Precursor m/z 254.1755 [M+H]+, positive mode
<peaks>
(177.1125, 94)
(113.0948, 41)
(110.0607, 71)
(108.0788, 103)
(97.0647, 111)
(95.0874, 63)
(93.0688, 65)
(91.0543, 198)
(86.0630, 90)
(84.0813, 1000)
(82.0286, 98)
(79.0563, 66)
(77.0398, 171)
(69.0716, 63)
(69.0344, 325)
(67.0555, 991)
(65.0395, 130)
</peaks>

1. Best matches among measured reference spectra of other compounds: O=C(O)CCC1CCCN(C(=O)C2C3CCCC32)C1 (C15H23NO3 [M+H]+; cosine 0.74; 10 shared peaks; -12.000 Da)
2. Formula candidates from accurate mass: C14H23NO3 (+1.7 ppm), C12H25F2NS (+2.6 ppm), C12H20FN5 (-8.1 ppm); 8 CHNOPSFCl formulas within 10 ppm
3. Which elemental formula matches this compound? C14H23NO3
4. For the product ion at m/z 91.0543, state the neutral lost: C7H17NO3
5. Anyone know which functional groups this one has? amide; methoxy
6. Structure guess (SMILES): C1(OC)CCCC1NC(=O)C1CCOC1C(=C)C
7. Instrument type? Bruker timsTOF Pro 2
8. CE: 60 eV
9. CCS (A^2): 157.2
